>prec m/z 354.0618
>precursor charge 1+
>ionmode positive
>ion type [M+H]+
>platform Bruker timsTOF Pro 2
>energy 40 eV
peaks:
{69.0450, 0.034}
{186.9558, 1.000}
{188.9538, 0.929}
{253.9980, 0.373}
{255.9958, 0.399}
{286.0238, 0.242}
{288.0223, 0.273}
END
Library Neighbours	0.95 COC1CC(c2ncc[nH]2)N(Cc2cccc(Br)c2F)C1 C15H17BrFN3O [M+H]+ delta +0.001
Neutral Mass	353.0539
Formula	C15H17BrFN3O
Fragments	286.0238 C12H14BrFNO+; 253.9980 C11H10BrFN+; 186.9558 C7H5BrF+; 69.0450 C3H5N2+
Smiles	COC1CC(c2ncc[nH]2)N(Cc2cccc(F)c2Br)C1
